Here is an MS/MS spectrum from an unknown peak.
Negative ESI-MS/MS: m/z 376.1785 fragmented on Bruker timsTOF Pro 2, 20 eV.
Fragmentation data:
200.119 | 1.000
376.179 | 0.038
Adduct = [M-H]-
Neutral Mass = 377.1852
Precursor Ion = C21H22N5O2-
Fragments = 200.119 C12H14N3-
Formula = C21H23N5O2
Rdbe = 13
Groups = amide; urea; benzene ring; piperidine; imidazole
Smiles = NC(=O)c1ccc(CNC(=O)N2CCC(c3nc4ccccc4[nH]3)CC2)cc1
Name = 4-(1H-1,3-benzodiazol-2-yl)-N-[(4-carbamoylphenyl)methyl]piperidine-1-carboxamide
